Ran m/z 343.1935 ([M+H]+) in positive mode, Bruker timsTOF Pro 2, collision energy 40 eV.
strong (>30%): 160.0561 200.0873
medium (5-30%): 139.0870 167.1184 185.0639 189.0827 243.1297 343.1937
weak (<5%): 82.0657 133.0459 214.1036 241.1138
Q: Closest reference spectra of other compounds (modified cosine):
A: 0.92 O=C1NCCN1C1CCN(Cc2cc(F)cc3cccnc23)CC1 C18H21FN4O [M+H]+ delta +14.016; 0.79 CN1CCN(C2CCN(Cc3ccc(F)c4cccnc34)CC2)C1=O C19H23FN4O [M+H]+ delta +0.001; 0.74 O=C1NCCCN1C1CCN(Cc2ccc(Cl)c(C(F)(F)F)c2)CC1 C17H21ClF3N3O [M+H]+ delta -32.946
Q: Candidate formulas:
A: C19H23FN4O (+1.9 ppm), C13H28ClFN4O3 (+8.3 ppm), C9H27ClN10S (+9.6 ppm); 42 CHNOPSFCl formulas within 10 ppm
Q: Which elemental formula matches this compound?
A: C19H23FN4O
Q: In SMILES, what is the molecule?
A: CN1CCN(C2CCN(Cc3cc(F)cc4cccnc34)CC2)C1=O
Q: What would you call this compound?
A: 1-{1-[(6-fluoroquinolin-8-yl)methyl]piperidin-4-yl}-3-methylimidazolidin-2-one
